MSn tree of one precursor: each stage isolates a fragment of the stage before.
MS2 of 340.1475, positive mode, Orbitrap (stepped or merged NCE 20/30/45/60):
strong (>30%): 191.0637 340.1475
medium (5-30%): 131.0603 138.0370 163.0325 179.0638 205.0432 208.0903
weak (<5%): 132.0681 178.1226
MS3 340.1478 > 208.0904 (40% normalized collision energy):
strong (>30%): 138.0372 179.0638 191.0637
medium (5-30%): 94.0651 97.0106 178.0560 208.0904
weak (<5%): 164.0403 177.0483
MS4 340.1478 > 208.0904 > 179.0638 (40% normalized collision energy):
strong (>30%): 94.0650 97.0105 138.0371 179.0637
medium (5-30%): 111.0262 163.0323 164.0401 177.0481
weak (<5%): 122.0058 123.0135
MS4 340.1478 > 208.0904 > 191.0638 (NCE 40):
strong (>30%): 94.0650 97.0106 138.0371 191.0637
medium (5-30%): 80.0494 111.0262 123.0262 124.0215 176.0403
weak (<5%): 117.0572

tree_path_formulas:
C19H22N3OS+ -(C9H8O)-> C10H14N3S+ -(CH3N)-> C9H11N2S+
C19H22N3OS+ -(C9H8O)-> C10H14N3S+ -(H3N)-> C10H11N2S+
{"adduct": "[M+H]+", "formula": "C19H21N3OS", "smiles": "Cn1cc(-c2cccs2)nc1CCNC(=O)CCc1ccccc1"}
